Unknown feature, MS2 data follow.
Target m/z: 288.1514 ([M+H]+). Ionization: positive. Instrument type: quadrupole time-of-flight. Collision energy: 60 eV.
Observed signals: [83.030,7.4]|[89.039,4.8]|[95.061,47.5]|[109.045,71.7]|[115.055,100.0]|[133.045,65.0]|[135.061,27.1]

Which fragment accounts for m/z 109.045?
C7H6F+
Loss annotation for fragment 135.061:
C7H11N3O
Candidate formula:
C16H18FN3O
Functional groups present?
amide; benzene ring; imidazole; aryl fluoride
Deduced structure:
CN(Cc1nccn1C)C(=O)C1(c2ccc(F)cc2)CC1
